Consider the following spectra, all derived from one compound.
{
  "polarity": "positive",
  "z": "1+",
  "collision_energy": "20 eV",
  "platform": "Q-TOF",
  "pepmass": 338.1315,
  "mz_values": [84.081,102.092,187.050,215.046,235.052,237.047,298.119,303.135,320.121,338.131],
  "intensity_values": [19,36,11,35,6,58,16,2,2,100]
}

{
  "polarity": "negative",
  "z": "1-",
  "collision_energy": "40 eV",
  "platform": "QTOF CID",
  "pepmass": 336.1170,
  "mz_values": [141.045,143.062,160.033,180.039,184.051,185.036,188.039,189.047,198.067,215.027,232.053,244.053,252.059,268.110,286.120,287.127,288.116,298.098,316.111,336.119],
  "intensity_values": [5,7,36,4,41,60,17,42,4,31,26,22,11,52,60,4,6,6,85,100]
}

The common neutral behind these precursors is 337.1242 from 338.1315 as [M+H]+, 337.1243 from 336.1170 as [M-H]-.
formula: C16H17F2N3O3
fragments: from the [M+H]+ precursor, 298.119 C16H16N3O3+, 237.047 C11H7F2N2O2+, 187.050 C10H7N2O2+, 102.092 C5H12NO+, 84.081 C5H10N+
smiles: O=C(c1c[nH]nc1-c1cccc(OC(F)F)c1)N1CCC(O)CC1
name: 1-{3-[3-(difluoromethoxy)phenyl]-1H-pyrazole-4-carbonyl}piperidin-4-ol
